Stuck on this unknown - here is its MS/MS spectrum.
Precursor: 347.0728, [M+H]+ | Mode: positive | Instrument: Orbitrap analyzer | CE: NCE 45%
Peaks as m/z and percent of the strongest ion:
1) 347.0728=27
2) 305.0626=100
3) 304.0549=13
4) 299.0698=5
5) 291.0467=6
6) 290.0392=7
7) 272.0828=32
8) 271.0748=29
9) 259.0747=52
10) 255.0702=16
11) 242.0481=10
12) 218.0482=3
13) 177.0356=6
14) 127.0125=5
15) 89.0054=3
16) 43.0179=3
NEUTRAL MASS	346.0655
PRECURSOR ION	C16H16ClN4OS+
FRAGMENTS	305.0626 C14H14ClN4S+, 291.0467 C13H12ClN4S+, 259.0747 C13H12ClN4+, 255.0702 C13H11N4S+, 242.0481 C13H9ClN3+, 177.0356 C8H7N3S+, 43.0179 C2H3O+
FORMULA	C16H15ClN4OS
RDBE	11
GROUPS	ketone; thioether; benzene ring; pyrazole; aryl chloride
SMILES	n1nc(C)c2c(C)n(-c3ccccc3Cl)nc2c1SCC(C)=O
